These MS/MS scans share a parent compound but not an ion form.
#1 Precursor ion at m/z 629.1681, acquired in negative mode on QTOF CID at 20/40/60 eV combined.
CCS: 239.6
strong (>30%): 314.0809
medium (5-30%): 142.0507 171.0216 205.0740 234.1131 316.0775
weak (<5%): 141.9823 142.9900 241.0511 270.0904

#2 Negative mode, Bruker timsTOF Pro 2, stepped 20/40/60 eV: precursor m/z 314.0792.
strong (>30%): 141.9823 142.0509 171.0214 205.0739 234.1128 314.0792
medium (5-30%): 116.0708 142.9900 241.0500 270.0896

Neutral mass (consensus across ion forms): 315.0877 from 629.1681 as [2M-H]-, 315.0865 from 314.0792 as [M-H]-
{"formula": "C14H18ClNO5", "fragments": "from the [2M-H]- precursor, 314.0809 C14H17ClNO5-; 234.1131 C13H16NO3-; 171.0216 C8H8ClO2-; 142.0507 C6H8NO3-", "smiles": "CCOc1cc(C(=O)NC(C(=O)O)C(C)C)cc(Cl)c1O", "name": "(2R)-2-[(3-chloro-5-ethoxy-4-hydroxyphenyl)formamido]-3-methylbutanoic acid"}
